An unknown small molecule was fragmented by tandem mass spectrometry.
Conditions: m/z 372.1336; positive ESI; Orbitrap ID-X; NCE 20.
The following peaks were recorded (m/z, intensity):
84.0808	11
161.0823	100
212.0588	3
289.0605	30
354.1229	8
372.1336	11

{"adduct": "[M+H]+", "neutral_mass": "371.1261", "precursor_ion": "C17H19ClN7O+", "diagnostic_ions": "84.0808 = tetrahydropyridinium (piperidine type)", "formula": "C17H18ClN7O", "smiles": "C1CC(n2cc(Cl)c(C(=O)Nc3cn[nH]c3-c3ccccn3)n2)CCN1"}
